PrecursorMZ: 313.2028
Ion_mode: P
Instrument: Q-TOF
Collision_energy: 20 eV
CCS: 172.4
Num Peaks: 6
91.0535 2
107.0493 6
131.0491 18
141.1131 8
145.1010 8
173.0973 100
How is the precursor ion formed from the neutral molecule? [M+H]+. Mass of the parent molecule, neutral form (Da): 312.1950. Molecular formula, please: C18H24N4O. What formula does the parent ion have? C18H25N4O+. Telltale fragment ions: 91.0535 = benzyl/tropylium. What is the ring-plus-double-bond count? 9. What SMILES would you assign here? CC(CCn1cncn1)NC1CC2(CCC2)Oc2ccccc21. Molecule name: N-[4-(1H-1,2,4-triazol-1-yl)butan-2-yl]-3,4-dihydrospiro[1-benzopyran-2,1'-cyclobutan]-4-amine.
